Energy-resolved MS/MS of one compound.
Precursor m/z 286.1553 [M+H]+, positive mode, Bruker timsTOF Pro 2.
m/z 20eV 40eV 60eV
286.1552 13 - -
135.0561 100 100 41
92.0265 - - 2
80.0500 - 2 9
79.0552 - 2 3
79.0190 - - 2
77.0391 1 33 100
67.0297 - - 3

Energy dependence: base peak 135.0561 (C7H7N2O+) at low CE -> 77.0391 (C6H5+) at high CE.
FRAGMENTS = 135.0561 C7H7N2O+; 77.0391 C6H5+
FORMULA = C16H19N3O2
SMILES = CCCOc1cccc(NC(=O)c2cc(C3CC3)[nH]n2)c1
